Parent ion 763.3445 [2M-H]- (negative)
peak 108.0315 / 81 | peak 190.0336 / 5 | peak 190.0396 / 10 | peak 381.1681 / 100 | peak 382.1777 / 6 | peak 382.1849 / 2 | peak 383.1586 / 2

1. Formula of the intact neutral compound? C19H22N6O3
2. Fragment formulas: 381.1681 C19H21N6O3-; 108.0315 C3H2N5-
3. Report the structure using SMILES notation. C1(c2cccc(OC)c2)CCN(C(=O)CCc2nc(-c3nnc[nH]3)no2)CC1
4. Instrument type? Bruker timsTOF Pro 2
5. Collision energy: 40 eV
6. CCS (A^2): 265.6
